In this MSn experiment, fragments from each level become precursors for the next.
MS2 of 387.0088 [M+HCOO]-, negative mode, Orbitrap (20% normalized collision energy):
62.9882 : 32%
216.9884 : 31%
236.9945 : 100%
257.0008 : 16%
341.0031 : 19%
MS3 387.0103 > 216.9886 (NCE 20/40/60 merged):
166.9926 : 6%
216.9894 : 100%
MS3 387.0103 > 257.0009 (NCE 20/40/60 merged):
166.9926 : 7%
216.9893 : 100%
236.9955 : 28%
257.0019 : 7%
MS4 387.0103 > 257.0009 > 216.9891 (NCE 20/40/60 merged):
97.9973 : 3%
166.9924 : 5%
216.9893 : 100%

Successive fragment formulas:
C9H6F11O4- -(C2H4F2O4)-> C7H2F9-
1. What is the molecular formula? C8H5F11O2
2. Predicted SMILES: O=C(O)CCC(F)(F)C(F)(F)C(F)(F)C(F)(F)C(F)(F)F
3. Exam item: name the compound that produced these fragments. 2H,2H,3H,3H-Perfluorooctanoic acid
